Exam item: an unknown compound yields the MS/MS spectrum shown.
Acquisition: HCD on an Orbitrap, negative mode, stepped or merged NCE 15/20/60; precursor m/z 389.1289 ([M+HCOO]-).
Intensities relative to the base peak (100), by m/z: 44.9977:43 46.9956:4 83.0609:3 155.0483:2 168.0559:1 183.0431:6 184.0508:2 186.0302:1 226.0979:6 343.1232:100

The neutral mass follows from [M+HCOO]- as 389.1289 - 44.9982 = 344.1307 Da.
Accurate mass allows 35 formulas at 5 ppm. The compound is C17H20N4O2S (0.0 ppm, 10 rings plus double bonds).
Here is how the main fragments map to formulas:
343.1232 C17H19N4O2S-, loss of formic acid from the adduct (CH2O2)
226.0979 C13H12N3O-, loss of C5H9NO3S
46.9956 CH3S-, loss of C17H18N4O4
Output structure CSCCNC(=O)c1cc(-c2ccco2)nc2c1cnn2C(C)C, formula C17H20N4O2S.
